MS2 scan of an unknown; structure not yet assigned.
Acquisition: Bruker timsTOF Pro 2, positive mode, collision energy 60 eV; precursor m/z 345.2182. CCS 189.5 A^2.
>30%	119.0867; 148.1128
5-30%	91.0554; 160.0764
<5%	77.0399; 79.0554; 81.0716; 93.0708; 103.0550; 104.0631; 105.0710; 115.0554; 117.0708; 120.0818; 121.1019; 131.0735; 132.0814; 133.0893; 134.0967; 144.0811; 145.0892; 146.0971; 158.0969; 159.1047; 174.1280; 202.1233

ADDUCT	[M+H]+
FORMULA	C20H28N2O3
SMILES	Cc1cc(C)c(N2CC(C(=O)NC3(C)CCOCC3)CC2=O)c(C)c1
